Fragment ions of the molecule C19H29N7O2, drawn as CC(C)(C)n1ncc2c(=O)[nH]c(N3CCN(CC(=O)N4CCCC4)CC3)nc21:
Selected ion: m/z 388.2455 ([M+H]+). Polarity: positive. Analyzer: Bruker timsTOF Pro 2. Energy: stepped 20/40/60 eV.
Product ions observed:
135.0305,6 [C5H3N4O+] 176.0571,6 [C7H6N5O+] 178.0731,44 [C7H8N5O+] 204.0885,30 [C9H10N5O+] 233.1154,20 [C10H13N6O+] 289.1781,41 [C14H21N6O+] 332.1836,7 [C15H22N7O2+] 388.2467,100 [C19H30N7O2+]
